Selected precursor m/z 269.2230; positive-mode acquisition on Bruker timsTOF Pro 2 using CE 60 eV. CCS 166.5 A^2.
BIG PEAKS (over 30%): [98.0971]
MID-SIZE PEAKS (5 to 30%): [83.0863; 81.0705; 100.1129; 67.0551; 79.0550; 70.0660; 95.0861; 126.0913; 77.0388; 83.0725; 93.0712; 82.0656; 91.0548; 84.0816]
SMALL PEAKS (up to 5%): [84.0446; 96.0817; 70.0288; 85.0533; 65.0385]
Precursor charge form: [M+H]+
Theoretical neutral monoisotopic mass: 268.2151
Ion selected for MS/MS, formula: C15H29N2O2+
Fragment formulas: 100.1129 C6H14N+; 98.0971 C6H12N+; 95.0861 C7H11+; 83.0863 C6H11+; 81.0705 C6H9+; 79.0550 C6H7+; 70.0660 C4H8N+; 67.0551 C5H7+
What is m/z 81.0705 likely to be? C6H9+
Which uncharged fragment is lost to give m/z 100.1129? C9H15NO2
Which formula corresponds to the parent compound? C15H28N2O2
Ring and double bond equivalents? 3
Identify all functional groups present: methoxy; urea
Annotation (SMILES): COCCC1(CNC(=O)N2CCCCCC2)CCC1
Compound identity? N-{[1-(2-methoxyethyl)cyclobutyl]methyl}azepane-1-carboxamide
